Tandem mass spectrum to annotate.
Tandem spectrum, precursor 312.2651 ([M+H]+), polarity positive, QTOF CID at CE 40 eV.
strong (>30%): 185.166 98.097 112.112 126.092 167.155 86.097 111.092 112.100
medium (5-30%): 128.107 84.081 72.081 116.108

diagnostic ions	84.081 = tetrahydropyridinium (piperidine type)
formula	C17H33N3O2
smiles	CC1CCCN(C(=O)CN2CCCN(CC(C)(C)O)CC2)C1
